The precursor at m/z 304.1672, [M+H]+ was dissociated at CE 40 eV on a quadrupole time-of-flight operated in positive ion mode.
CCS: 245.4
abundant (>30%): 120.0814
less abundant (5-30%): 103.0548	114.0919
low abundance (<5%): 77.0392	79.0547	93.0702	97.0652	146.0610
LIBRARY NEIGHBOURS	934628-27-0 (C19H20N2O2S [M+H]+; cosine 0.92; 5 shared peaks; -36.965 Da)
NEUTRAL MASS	303.1583
CANDIDATE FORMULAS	C15H26ClNO3 (-0.7 ppm), C10H23F2N3O5 (-2.2 ppm), C16H21N3O3 (+5.4 ppm); 21 CHNOPSFCl formulas within 10 ppm
FORMULA	C16H21N3O3
FRAGMENTS	120.0814 C8H10N+, 114.0919 C6H12NO+, 103.0548 C8H7+
SMILES	NC(=O)NC(Cc1ccccc1)C(=O)NC1CC2CCC1O2
